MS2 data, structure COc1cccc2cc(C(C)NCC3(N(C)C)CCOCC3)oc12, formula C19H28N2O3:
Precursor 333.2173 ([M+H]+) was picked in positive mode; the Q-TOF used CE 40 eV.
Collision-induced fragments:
mz,intensity,formula
91.0546,6,C7H7+
97.0653,7,C6H9O+
132.0573,3,C9H8O+
142.1232,4,C8H16NO+
144.0573,3,C10H8O+
147.0813,6,C10H11O+
160.0524,8,C10H8O2+
175.0760,100,C11H11O2+
